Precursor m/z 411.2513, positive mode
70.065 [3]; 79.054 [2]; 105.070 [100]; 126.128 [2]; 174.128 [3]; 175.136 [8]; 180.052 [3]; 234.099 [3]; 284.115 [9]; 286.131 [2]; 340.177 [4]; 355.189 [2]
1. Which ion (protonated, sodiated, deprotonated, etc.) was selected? [M+H]+
2. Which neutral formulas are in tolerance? C19H39FN2O2S2 (+0.8 ppm), C22H30N6O2 (+2.4 ppm), C24H36F2OS (-3.6 ppm), C20H40FO3PS (+5.0 ppm); 32 CHNOPSFCl formulas within 5 ppm
3. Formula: C22H30N6O2
4. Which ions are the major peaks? 340.177 C18H22N5O2+; 284.115 C14H14N5O2+; 175.136 C12H17N+; 105.070 C8H9+
5. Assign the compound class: Organoheterocyclic compounds / Pteridines and derivatives
6. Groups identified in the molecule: lactam; tertiary amine; benzene ring; pyrrolidine; pyrimidine
7. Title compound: Vesatolimod
8. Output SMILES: CCCCOc1nc(N)c2c(n1)N(Cc1cccc(CN3CCCC3)c1)CC(=O)N2
9. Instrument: Orbitrap ID-X
10. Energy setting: 45% (normalized)
